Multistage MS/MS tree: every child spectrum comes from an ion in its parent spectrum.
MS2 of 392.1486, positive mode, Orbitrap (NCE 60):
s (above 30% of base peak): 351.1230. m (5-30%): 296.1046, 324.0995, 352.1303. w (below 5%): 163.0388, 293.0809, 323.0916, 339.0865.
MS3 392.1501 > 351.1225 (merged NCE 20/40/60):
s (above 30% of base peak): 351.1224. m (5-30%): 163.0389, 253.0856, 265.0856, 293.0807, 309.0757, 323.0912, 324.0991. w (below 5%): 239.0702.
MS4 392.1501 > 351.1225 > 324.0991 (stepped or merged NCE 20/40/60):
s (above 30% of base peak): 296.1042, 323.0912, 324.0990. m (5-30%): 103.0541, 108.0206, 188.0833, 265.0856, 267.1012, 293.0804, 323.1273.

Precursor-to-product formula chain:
C23H22NO5+ -(C2H3N)-> C21H19O5+ -(C2H3)-> C19H16O5+
{"adduct": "[M+H]+", "formula": "C23H21NO5", "class": "Isoflavonoids / Isoflav-2-enes", "smiles": "CCc1cc2c(=O)c(-c3ccc4c(c3)OCCCO4)c(C)oc2cc1OCC#N"}
